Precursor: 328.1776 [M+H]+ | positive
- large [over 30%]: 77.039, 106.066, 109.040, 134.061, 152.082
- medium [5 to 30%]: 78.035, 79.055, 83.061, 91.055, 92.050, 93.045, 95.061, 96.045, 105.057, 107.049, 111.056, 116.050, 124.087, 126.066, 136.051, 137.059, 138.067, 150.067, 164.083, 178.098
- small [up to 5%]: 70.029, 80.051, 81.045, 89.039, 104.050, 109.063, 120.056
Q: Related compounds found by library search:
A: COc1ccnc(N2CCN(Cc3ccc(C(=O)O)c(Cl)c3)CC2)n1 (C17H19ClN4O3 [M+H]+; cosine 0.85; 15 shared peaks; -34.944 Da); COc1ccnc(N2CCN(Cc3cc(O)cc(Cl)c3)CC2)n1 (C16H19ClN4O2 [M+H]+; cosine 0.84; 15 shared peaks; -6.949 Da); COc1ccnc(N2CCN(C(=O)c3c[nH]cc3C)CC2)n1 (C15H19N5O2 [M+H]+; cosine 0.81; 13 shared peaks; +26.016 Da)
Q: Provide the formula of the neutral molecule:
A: C17H21N5O2
Q: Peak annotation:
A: 152.082 C7H10N3O+, 134.061 C8H8NO+, 106.066 C7H8N+
Q: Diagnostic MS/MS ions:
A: 91.055 = benzyl/tropylium; 77.039 = phenyl
Q: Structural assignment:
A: COc1ccnc(N2CCN(Cc3cccc(C(N)=O)c3)CC2)n1
Q: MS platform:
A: Bruker timsTOF Pro 2
Q: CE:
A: 60 eV
Q: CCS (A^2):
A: 169.9
